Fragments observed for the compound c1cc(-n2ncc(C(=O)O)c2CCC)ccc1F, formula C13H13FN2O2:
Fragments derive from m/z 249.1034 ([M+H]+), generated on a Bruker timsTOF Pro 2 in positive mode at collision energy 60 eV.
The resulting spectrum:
- dominant (over 30%): 95.029 / 109.045 / 148.056
- intermediate (5 to 30%): 74.016 / 75.023 / 83.030 / 101.039 / 107.029 / 108.037 / 109.033 / 120.037 / 122.041 / 134.041 / 135.049 / 146.040 / 147.048 / 160.044 / 173.052 / 174.060 / 175.067
Ion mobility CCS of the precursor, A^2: 152.9
